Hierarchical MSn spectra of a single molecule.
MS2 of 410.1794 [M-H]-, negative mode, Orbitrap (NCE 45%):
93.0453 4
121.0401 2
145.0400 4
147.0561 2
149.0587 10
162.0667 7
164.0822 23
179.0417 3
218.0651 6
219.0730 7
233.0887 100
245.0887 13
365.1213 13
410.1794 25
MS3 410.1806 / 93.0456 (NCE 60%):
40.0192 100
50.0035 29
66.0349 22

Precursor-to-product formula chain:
C22H22F2N5O-, minus C17H17F2N3O gives C5H5N2-
Provide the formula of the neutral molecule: C22H23F2N5O. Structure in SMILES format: Fc1ccc(-c2cnc(C3CCN(c4ncccc4C(=O)N(C)C)CC3)[nH]2)cc1F.
